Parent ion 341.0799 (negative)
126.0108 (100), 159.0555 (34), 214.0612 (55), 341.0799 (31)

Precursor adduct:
[M-H]-
MolecularFormula:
C17H15ClN4O2
What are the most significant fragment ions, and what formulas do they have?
214.0612 C11H8N3O2-
Output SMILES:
Cn1nc(CNC(=O)Nc2ccccc2Cl)c2ccccc2c1=O
Which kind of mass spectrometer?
Orbitrap ID-X
Energy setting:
NCE 15
